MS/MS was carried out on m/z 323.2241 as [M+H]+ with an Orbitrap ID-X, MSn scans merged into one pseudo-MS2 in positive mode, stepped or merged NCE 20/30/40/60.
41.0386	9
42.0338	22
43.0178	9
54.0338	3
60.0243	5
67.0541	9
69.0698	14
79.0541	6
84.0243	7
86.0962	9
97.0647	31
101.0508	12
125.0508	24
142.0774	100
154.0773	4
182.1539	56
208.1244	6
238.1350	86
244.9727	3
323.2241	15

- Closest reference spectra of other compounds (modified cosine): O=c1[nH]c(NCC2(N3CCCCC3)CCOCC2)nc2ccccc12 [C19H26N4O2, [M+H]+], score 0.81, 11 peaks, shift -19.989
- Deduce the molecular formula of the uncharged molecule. C17H27FN4O
- Write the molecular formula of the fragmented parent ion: C17H28FN4O+
- Which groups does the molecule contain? tertiary amine, piperidine, pyrimidine, aryl fluoride
- Give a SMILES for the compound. C1(CNc2nc(C)nc(C)c2F)(N2CCCCC2)CCOCC1
